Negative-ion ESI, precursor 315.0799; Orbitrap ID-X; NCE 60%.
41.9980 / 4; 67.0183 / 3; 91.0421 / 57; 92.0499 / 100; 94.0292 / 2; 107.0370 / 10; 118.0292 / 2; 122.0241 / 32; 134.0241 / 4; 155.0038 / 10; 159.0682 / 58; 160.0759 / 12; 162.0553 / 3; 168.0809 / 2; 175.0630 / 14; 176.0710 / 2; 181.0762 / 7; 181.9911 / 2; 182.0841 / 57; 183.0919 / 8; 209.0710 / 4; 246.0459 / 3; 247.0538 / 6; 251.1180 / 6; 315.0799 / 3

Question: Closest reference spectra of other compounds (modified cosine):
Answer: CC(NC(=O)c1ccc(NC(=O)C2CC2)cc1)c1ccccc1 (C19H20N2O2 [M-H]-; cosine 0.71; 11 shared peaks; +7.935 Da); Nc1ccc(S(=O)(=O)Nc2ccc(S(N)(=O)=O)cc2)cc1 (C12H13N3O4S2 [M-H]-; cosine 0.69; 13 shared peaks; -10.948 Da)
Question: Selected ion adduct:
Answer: [M-H]-
Question: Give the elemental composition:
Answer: C16H16N2O3S
Question: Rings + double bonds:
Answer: 10
Question: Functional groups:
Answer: amide, aniline nitrogen, sulfonamide, benzene ring
Question: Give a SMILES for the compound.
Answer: O=C(Nc1ccc(S(=O)(=O)Nc2ccccc2)cc1)C1CC1
